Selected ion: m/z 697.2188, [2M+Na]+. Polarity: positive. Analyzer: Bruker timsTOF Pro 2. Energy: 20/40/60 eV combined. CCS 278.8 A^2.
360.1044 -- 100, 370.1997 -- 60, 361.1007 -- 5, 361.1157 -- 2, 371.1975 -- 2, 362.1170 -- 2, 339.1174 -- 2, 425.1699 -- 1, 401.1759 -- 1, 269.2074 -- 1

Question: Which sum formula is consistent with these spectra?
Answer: C15H14F3N5O
